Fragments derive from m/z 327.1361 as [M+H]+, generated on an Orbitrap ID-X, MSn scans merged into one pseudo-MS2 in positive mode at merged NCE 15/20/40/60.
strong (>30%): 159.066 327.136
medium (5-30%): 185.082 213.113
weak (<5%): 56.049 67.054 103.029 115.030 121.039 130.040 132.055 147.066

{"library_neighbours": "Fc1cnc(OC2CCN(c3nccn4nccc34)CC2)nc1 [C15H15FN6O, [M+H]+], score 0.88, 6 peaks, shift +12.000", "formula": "C16H15FN6O", "name": "5-fluoro-2-[(1-{pyrido[2,3-d]pyrimidin-4-yl}piperidin-4-yl)oxy]pyrimidine", "smiles": "Fc1cnc(OC2CCN(c3ncnc4ncccc34)CC2)nc1"}
